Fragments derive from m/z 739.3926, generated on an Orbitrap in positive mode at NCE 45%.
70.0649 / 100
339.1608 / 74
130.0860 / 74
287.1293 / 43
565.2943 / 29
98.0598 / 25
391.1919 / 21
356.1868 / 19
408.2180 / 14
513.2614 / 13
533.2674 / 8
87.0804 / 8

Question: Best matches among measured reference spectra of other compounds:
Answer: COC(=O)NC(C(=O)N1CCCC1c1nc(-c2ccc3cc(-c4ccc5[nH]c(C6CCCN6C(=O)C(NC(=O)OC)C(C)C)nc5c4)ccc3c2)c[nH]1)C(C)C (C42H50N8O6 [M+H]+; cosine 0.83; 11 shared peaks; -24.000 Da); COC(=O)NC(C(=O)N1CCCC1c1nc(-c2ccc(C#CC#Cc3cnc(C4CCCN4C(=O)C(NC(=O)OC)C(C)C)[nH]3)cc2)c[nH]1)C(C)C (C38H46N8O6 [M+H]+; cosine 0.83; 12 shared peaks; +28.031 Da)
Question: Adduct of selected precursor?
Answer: [M+H]+
Question: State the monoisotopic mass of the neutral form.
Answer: 738.3853
Question: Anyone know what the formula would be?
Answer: C40H50N8O6
Question: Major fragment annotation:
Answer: 339.1608 C22H19N4+; 130.0860 C6H12NO2+; 70.0649 C4H8N+
Question: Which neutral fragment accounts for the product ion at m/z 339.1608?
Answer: C18H32N4O6
Question: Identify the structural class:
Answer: Organic acids and derivatives > Carboxylic acids and derivatives > Amino acids, peptides, and analogues
Question: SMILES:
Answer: COC(=O)NC(C(=O)N1CCCC1c1ncc(-c2ccc(-c3ccc(-c4cnc(C5CCCN5C(=O)C(NC(=O)OC)C(C)C)[nH]4)cc3)cc2)[nH]1)C(C)C
Question: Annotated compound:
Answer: Daclatasvir
